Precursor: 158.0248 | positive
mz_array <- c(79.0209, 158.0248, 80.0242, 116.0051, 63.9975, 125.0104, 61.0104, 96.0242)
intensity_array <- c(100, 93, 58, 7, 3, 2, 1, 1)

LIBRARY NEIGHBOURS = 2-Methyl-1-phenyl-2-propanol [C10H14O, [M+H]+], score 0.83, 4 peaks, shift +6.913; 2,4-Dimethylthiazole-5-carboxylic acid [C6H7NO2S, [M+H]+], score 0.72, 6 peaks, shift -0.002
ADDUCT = [M+H]+
NEUTRAL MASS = 157.0175
CANDIDATE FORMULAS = C6H4FNO3 (0.0 ppm), C3H9Cl2N3 (+1.1 ppm), C4H6F3NS (+1.4 ppm)
FORMULA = C6H4FNO3
SMILES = O=C(O)c1c[nH]cc(F)c1=O
NAME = 5-fluoro-4-hydroxypyridine-3-carboxylic acid
INSTRUMENT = Orbitrap ID-X
COLLISION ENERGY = NCE 20
